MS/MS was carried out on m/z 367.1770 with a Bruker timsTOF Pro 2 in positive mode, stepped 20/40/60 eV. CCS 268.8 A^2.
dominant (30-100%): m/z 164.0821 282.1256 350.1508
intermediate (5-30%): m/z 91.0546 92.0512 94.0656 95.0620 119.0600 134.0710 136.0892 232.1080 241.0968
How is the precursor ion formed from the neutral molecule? [M+NH4]+
Molecular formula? C20H19N3O3
Compound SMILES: O=C(Cc1ccccc1)Nc1ccc(OCc2noc(C3CC3)n2)cc1
